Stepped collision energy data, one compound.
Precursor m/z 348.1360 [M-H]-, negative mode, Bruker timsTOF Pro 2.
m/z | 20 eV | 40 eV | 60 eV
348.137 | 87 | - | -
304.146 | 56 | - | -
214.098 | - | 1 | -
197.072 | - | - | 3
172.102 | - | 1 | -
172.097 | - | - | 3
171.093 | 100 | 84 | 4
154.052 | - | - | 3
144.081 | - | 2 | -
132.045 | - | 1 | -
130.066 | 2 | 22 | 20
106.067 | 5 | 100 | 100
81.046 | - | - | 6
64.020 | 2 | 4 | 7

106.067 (C7H8N-) becomes the base peak at high energy, while 171.093 (C11H11N2-) holds that role at low energy.
FORMULA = C20H19N3O3
SMILES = Cc1cccc(-n2ncc(C(=O)Nc3cccc(C(=O)O)c3C)c2C)c1
